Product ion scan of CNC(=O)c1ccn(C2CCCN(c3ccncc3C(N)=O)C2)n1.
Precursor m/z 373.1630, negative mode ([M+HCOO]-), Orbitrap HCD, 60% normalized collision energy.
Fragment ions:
m/z 44.998(1.00), 67.030(0.68) C3H3N2-, 118.041(0.52) C6H4N3-, 41.998(0.46) CNO-, 136.051(0.39) C6H6N3O-, 124.051(0.23) C5H6N3O-, 94.066(0.13), 146.035(0.07) C7H4N3O-, 93.045(0.06) C5H5N2-, 148.051(0.04) C7H6N3O-, 121.077(0.02) C7H9N2-.
